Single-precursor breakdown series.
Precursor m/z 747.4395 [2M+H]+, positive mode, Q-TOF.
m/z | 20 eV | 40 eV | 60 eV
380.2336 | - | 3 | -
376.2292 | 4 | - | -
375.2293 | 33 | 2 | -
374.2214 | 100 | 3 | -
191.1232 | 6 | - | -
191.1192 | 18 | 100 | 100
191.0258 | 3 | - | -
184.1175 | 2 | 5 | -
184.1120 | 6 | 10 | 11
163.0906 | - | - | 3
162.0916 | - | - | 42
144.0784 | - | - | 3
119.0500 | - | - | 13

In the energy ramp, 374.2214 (C24H28N3O+) starts as the base peak and 191.1192 (C11H15N2O+) ends as it.
FORMULA	C24H27N3O
SMILES	Cc1[nH]c2ccccc2c1C1=CCN(Cc2cccc(C(=O)N(C)C)c2)CC1
